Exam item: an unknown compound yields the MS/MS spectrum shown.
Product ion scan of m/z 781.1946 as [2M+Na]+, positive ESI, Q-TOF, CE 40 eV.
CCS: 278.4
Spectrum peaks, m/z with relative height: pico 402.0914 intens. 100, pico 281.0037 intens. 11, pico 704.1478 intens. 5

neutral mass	379.1024
precursor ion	C34H42N6NaO6S4+
formula	C17H21N3O3S2
rdbe	9
groups	amide, sulfonamide, thioether, benzene ring
smiles	Cc1ccc(NC(=O)c2cc(S(=O)(=O)N3CCSCC3)c[nH]2)cc1C
name	N-(3,4-dimethylphenyl)-4-(thiomorpholine-4-sulfonyl)-1H-pyrrole-2-carboxamide
